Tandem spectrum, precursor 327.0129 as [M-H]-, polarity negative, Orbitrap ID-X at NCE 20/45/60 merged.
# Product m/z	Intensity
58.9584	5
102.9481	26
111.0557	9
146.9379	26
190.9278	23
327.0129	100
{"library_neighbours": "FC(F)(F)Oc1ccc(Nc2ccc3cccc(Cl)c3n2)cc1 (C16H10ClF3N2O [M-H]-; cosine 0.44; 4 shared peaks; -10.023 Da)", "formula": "C14H14Cl2N2OS", "rdbe": "8", "smiles": "CC(C)C(=O)Nc1ncc(Cc2cccc(Cl)c2Cl)s1"}
